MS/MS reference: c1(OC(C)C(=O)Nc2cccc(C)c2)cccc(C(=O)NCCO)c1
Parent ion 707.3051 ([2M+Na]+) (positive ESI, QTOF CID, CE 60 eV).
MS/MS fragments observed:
(144.081, 11) C10H10N+
(347.136, 3) C19H20N2NaO3+
(365.147, 100) C19H22N2NaO4+
